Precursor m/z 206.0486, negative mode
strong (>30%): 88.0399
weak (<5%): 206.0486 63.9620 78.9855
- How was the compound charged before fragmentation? [M-H]-
- Formulas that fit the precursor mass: C10H10ClN3 (-2.2 ppm), C7H13NO4S (-3.2 ppm), C5H7F2N5O2 (-4.4 ppm); 5 CHNOPSFCl formulas within 5 ppm
- Neutral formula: C7H13NO4S
- Substructures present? carboxylic acid, sulfone, tertiary amine
- Inferred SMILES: CN(CC(=O)O)C1CCS(=O)(=O)C1
- Instrument: Orbitrap ID-X
- Collision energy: NCE 20%
